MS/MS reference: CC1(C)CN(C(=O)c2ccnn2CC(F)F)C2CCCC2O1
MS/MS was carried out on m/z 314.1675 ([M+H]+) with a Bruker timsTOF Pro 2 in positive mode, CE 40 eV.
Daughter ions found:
(67.055 6) "C5H7+" / (84.025 3) / (85.066 9) "C5H9O+" / (98.060 3) "C5H8NO+" / (111.036 3) / (125.052 3) / (133.059 2) "C5H7F2N2+" / (136.052 2) / (139.031 100) "C6H4FN2O+" / (141.047 2) / (145.057 3) / (156.058 4) / (159.037 32) "C6H5F2N2O+" / (167.099 5) / (168.057 3) "C7H7FN3O+" / (190.097 2) "C10H12N3O+" / (210.105 12) / (276.152 3) / (294.162 7) "C15H21FN3O2+" / (314.168 24) "C15H22F2N3O2+"
Ion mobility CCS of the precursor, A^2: 172.6
